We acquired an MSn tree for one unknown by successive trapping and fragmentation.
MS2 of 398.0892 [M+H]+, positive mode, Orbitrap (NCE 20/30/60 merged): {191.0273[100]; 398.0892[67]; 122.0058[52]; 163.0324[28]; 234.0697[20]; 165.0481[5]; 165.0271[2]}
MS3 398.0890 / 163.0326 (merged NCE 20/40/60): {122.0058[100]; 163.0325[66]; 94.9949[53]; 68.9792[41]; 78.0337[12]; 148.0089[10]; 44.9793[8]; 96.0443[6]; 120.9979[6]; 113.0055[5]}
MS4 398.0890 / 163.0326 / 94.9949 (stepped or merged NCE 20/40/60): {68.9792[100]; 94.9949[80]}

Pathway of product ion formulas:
C16H15F3N5O2S+, minus C8H8F3N3O2 gives C8H7N2S+
FORMULA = C16H14F3N5O2S
SMILES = Cn1nc(-c2cccs2)cc1C(=O)NCCn1nc(C(F)(F)F)ccc1=O
